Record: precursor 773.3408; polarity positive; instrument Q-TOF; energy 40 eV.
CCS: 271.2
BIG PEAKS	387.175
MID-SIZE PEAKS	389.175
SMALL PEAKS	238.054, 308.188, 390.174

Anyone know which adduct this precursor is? [2M+H]+
Elemental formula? C21H26N2O3S
Which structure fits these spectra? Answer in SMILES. N1(S(C)(=O)=O)CCCc2cc(C(=O)N(CCCC)c3ccccc3)ccc21
